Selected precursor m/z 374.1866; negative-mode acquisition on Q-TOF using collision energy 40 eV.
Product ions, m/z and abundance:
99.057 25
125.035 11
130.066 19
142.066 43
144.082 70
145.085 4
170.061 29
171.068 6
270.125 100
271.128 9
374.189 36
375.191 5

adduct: [M-H]-
formula: C23H25N3O2
smiles: c1(C)ccc(CN2CCC(NC(=O)Cc3c[nH]c4c(C)cccc34)C2=O)cc1
